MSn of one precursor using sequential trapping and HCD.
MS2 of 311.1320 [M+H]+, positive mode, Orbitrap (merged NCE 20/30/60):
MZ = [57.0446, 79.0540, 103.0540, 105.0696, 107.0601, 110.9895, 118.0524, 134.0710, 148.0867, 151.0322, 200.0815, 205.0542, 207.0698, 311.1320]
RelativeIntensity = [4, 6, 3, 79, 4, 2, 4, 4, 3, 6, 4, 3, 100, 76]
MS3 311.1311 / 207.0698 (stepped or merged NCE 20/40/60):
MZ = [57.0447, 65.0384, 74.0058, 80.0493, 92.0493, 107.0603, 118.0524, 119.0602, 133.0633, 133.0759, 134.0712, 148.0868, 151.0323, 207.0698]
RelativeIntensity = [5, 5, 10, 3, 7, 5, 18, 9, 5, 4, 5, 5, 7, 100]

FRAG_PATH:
C17H19N4S+, minus C8H8 gives C9H11N4S+
formula: C17H18N4S
smiles: C(Sc1nnc(-c2ccc(N)cc2)n1C)c1ccc(C)cc1
name: 4-{4-methyl-5-[(4-methylbenzyl)sulfanyl]-4H-1,2,4-triazol-3-yl}aniline
